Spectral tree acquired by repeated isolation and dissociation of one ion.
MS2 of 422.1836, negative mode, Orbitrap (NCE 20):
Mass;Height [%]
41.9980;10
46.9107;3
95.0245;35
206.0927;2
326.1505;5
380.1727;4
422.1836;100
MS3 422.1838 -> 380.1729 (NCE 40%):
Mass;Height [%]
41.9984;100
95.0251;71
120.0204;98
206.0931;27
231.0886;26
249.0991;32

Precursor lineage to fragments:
C22H24N5O4- -(C2H2O)-> C20H22N5O3-
Question: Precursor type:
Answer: [M-H]-
Question: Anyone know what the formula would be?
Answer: C22H25N5O4
Question: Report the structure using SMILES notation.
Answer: CC(=O)N1CCC(NC(=O)C2CCCCN2C(=O)c2ccc(=O)[nH]n2)c2ccccc21
